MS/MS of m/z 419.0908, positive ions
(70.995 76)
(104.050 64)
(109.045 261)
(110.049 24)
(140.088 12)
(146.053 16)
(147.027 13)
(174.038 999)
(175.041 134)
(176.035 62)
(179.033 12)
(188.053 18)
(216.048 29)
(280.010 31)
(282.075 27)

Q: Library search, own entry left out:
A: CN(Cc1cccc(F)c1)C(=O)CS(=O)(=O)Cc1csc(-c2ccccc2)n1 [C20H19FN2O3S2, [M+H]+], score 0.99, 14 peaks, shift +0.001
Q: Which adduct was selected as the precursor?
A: [M+H]+
Q: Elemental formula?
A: C20H19FN2O3S2
Q: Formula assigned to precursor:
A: C20H20FN2O3S2+
Q: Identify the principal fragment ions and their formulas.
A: 280.010 C12H10NO3S2+; 109.045 C7H6F+; 104.050 C7H6N+
Q: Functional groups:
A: amide, sulfone, benzene ring, thiazole, aryl fluoride
Q: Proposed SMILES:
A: CN(Cc1ccccc1F)C(=O)CS(=O)(=O)Cc1csc(-c2ccccc2)n1
Q: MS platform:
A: Bruker timsTOF Pro 2
Q: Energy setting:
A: 40 eV
Q: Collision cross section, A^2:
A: 191.0
